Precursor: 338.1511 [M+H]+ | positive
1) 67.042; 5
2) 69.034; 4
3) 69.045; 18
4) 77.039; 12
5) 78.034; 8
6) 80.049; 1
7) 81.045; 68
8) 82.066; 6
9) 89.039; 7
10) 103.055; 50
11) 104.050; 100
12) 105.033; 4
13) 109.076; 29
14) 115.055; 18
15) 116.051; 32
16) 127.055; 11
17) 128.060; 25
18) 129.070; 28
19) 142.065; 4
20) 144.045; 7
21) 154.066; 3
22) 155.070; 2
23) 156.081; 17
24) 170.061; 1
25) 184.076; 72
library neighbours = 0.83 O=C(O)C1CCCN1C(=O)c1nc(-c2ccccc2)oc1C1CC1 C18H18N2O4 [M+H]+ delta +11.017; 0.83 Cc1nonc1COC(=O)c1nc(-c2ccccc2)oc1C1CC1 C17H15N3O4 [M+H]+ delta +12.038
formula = C19H19N3O3
fragments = 184.076 C12H10NO+; 116.051 C8H6N+; 109.076 C6H9N2+; 81.045 C4H5N2+; 69.045 C3H5N2+
smiles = CC(Cn1cccn1)OC(=O)c1nc(-c2ccccc2)oc1C1CC1
instrument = Bruker timsTOF Pro 2
collision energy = 60 eV
ccs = 180.6
